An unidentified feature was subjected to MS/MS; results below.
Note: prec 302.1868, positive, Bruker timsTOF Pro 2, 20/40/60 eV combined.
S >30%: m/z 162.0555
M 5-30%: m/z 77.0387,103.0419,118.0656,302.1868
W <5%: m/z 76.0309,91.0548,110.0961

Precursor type [M+H]+; M(neutral) = 302.1868 - 1.0073 = 301.1795 Da.
At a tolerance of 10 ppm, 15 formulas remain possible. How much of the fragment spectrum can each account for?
C10H23N9S -0.6 ppm, 26%
C8H25FN7O2P +1.3 ppm, 74%
C17H23N3O2 +1.6 ppm, 99%
Assigned: C17H23N3O2; ppm error +1.6; rings + double bonds 8.
Fragment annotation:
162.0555 C9H8NO2+, loss of C8H16N2
118.0656 C8H8N+, loss of C9H16N2O2
103.0419 C7H5N+, loss of C10H19N2O2
91.0548 C7H7+, loss of C10H17N3O2; benzyl/tropylium
77.0387 C6H5+, loss of C11H19N3O2; phenyl
Here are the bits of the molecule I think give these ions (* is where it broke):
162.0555 *Cc1ccc2c(c1)oc(=O)n2C
Pretty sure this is CN1CCC2(CCN(Cc3ccc4c(c3)oc(=O)n4C)C2)C1 - formula checks out as C17H23N3O2.
